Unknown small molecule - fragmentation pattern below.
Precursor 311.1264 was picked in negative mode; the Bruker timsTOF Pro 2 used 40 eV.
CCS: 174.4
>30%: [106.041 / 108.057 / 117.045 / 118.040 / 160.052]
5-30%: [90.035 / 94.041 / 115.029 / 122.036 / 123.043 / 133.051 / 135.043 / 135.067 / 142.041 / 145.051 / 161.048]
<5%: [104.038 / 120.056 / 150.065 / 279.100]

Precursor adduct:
[M-H]-
Formula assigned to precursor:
C15H15N6O2-
Assigned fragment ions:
161.048 C7H5N4O-; 160.052 C8H6N3O-; 133.051 C6H5N4-; 118.040 C6H4N3-; 117.045 C7H5N2-; 115.029 C7H3N2-; 108.057 C5H6N3-; 106.041 C5H4N3-
State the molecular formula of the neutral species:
C15H16N6O2
Any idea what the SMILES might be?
c1nc(C(=O)N2CC(OC)CC2c2ncn[nH]2)cc2cccn12
What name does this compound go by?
5-[(2S,4R)-4-methoxy-1-{pyrrolo[1,2-c]pyrimidine-3-carbonyl}pyrrolidin-2-yl]-1H-1,2,4-triazole
